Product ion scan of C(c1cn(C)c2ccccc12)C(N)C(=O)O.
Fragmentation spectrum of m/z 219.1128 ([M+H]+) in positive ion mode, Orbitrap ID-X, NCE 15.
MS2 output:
158.0965:3 160.0759:9 202.0867:100
